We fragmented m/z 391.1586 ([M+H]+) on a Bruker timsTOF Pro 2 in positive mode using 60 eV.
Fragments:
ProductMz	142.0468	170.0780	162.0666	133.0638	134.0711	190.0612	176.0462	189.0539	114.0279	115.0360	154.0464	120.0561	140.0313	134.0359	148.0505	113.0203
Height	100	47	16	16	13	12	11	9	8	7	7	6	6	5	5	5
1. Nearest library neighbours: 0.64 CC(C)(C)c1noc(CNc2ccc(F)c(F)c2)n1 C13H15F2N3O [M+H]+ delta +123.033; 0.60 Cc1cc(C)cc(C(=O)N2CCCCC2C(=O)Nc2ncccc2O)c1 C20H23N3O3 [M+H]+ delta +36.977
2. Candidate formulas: C20H24FN2O3P (+1.2 ppm), C10H22F3N8O3P (+2.2 ppm), C19H20F2N4O3 (+2.5 ppm), C15H23FN4O7 (-9.6 ppm); 126 CHNOPSFCl formulas within 10 ppm
3. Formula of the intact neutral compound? C19H20F2N4O3
4. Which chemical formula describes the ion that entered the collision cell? C19H21F2N4O3+
5. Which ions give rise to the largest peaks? 190.0612 C9H8N3O2+, 170.0780 C9H10F2N+, 162.0666 C8H8N3O+, 142.0468 C7H6F2N+, 134.0711 C7H8N3+
6. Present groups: ester, aniline nitrogen, benzene ring, pyrazole, pyrimidine, aryl fluoride
7. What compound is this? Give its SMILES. CCOC(=O)c1c(C)nn2c(=O)cc(CN(CC)c3ccc(F)c(F)c3)[nH]c12
